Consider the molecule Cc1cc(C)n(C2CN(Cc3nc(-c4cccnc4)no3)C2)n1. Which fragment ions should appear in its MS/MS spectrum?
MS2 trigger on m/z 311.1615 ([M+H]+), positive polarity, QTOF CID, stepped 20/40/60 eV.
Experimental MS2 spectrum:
Mass	height [%]
311.162	100
215.093	12
207.124	2
187.098	8
164.119	30
158.072	3
146.072	3
137.106	3
135.092	35
132.056	47
123.092	5
121.077	3
120.056	8
111.056	6
109.077	7
108.068	2
105.045	4
97.076	11
78.034	29
68.050	14
